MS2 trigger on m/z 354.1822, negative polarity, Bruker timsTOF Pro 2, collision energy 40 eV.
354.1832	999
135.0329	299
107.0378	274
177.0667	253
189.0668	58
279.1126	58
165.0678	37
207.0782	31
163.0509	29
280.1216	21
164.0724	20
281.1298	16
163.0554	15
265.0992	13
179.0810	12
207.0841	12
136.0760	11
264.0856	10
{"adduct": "[M-H]-", "formula": "C20H25N3O3", "precursor_ion": "C20H24N3O3-", "fragments": "177.0667 C9H9N2O2-; 135.0329 C7H5NO2-; 107.0378 C6H5NO-", "groups": "amide; tertiary amine; benzene ring; pyridine; morpholine", "smiles": "Cc1cc(=O)[nH]cc1C(=O)N(C)CC1OCCN(C)C1c1ccccc1"}
